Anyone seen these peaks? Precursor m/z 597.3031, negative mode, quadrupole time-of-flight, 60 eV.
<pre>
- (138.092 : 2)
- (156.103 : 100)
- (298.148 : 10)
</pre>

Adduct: [2M-H]-
Neutral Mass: 299.1555
Formula: C15H25NO3S
Smiles: O=C(O)CCC1CCCCN1C(=O)CC1CCSCC1
